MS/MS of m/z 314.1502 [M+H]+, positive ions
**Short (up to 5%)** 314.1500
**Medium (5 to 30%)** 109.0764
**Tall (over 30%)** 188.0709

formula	C17H19N3O3
smiles	CN1C(=O)CCc2cc(C(=O)OCCCn3cccn3)ccc21
instrument	Bruker timsTOF Pro 2
collision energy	20 eV
ccs	179.6
